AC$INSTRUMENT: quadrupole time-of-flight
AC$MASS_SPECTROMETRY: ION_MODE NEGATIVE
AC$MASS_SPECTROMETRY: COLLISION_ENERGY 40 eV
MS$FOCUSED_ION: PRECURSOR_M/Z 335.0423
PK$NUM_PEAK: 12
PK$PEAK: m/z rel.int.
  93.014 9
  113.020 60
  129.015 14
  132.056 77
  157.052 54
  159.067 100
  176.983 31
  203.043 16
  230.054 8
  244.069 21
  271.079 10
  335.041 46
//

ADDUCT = [M-H]-
FORMULA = C14H10F2N4O2S
PRECURSOR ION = C14H9F2N4O2S-
FRAGMENTS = 176.983 C6H3F2O2S-, 159.067 C8H7N4-, 157.052 C8H5N4-, 113.020 C6H3F2-, 93.014 C6H2F-
SMILES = O=S(=O)(Nc1cccnc1-n1cccn1)c1cc(F)cc(F)c1
